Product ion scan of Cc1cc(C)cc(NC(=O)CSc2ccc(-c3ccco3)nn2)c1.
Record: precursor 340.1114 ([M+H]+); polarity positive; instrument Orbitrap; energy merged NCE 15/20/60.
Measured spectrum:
ions <- data.frame(mz = c(219.022, 191.027, 164.016, 163.021, 91.054),
  ab = c(1000, 545, 21, 50, 78))
